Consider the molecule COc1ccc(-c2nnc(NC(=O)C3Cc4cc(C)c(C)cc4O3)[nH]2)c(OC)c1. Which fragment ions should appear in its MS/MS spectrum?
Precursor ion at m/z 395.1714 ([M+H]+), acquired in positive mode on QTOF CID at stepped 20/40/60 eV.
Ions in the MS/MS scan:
x <- c(91.0547, 119.0859, 147.0808, 150.0553, 163.0610, 164.0698, 175.0738, 177.0766, 203.0563, 206.0801, 221.1037, 231.0881, 232.0594, 247.0830, 367.1774, 395.1730)
relInt <- c(5.0, 21.0, 12.1, 3.4, 4.6, 7.2, 2.7, 4.5, 3.0, 22.2, 42.0, 3.5, 11.5, 19.1, 2.9, 100.0)
label <- c("C7H7+", "C9H11+", "C10H11O+", NA, NA, NA, NA, "C8H9N4O+", "C9H7N4O2+", NA, "C10H13N4O2+", "C11H11N4O2+", NA, "C11H11N4O3+", "C20H23N4O3+", "C21H23N4O4+")
Ion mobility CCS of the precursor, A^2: 204.4
